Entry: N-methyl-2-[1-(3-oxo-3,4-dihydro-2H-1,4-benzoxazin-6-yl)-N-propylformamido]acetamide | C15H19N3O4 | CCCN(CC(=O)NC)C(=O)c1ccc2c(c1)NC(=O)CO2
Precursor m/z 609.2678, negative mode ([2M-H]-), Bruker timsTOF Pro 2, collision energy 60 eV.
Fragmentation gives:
106.0287(7) C6H4NO-; 148.0406(24) C8H6NO2-; 155.0817(5) C7H11N2O2-; 205.0613(5) C10H9N2O3-; 205.0980(41) C11H13N2O2-; 245.0939(29) C13H13N2O3-; 247.1083(41) C13H15N2O3-; 273.0880(57) C14H13N2O4-; 304.1300(100) C15H18N3O4-
